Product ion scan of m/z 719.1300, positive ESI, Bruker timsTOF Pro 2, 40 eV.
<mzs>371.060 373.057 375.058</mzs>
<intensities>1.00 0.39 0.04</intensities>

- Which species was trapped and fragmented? [2M+Na]+
- Formula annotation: C17H17ClN2O2S
- Assign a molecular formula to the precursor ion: C34H34Cl2N4NaO4S2+
